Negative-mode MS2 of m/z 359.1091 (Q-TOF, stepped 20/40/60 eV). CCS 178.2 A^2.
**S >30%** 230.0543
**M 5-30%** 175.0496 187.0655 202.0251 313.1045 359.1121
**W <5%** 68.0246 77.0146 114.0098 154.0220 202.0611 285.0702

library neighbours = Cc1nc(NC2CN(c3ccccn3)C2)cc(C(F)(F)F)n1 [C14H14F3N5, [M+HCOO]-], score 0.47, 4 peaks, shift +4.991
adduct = [M+HCOO]-
formula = C12H13F3N6O
rdbe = 8
smiles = OC1(Cn2ccnn2)CCN(c2nccc(C(F)(F)F)n2)C1
